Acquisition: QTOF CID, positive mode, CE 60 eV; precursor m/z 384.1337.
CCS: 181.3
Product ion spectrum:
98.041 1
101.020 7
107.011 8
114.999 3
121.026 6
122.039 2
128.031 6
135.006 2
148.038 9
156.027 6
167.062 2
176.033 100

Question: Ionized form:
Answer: [M+H]+
Question: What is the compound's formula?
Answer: C18H17F4N3O2
Question: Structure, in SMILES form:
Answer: CN(C(=O)c1cn(C)cc1C(F)(F)F)C1CCN(c2ccccc2F)C1=O
